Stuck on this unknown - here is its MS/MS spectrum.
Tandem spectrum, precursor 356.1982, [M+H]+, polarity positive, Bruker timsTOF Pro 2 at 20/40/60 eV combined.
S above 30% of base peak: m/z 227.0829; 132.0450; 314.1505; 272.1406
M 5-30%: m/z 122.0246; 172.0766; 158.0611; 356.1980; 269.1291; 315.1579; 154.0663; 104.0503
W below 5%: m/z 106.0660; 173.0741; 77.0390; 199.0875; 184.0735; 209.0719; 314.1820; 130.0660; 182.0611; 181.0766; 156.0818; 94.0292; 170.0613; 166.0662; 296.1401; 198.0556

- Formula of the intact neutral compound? C20H25N3O3
- So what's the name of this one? N-{3-[(N-ethylacetamido)methyl]phenyl}-6-(propan-2-yloxy)pyridine-3-carboxamide
- In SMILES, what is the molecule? C(=O)(Nc1cccc(CN(CC)C(C)=O)c1)c1ccc(OC(C)C)nc1
